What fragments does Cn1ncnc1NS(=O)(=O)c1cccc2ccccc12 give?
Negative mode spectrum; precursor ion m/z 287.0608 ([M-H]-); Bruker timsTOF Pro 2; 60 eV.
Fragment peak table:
High [>30%] at m/z 95.0366 / 167.0619.
Mid [5-30%] at m/z 66.0109 / 67.0311 / 96.0446 / 97.0520 / 127.0553 / 143.0506.
Low [<5%] at m/z 68.0260 / 115.0550 / 142.0662 / 207.0660 / 231.0257.
